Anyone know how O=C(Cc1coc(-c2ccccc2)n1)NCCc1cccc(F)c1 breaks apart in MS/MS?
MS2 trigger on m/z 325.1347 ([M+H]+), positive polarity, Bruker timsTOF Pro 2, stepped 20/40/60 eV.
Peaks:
abundant (over 30%): 103.0547, 123.0610, 325.1355. less abundant (5 to 30%): 77.0386, 105.0340, 130.0658, 140.0876, 158.0607, 160.0760, 186.0555, 307.1242.
CCS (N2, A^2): 172.0
